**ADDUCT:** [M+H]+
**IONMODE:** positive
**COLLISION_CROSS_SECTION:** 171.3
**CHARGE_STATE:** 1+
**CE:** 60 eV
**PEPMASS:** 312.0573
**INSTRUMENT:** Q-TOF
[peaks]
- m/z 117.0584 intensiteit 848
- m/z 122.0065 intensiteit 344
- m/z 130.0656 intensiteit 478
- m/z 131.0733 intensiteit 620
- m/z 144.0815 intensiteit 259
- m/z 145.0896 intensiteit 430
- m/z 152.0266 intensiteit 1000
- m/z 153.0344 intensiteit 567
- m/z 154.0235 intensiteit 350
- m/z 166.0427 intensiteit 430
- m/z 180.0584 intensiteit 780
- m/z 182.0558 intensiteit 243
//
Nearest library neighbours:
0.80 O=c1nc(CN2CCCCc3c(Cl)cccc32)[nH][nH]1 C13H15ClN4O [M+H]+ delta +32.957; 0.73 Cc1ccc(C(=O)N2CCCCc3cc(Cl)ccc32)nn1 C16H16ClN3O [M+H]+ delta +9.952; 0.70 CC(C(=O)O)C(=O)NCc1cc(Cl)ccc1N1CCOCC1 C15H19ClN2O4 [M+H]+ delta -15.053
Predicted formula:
C13H14ClN3O2S
Which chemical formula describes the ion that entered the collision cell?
C13H15ClN3O2S+
For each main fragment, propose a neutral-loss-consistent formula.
152.0266 C8H7ClN+, 131.0733 C9H9N+, 117.0584 C8H7N+
Elucidated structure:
O=S(=O)(c1c[nH]cn1)N1CCCCc2cc(Cl)ccc21
What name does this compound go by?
7-chloro-1-(1H-imidazole-4-sulfonyl)-2,3,4,5-tetrahydro-1H-1-benzazepine
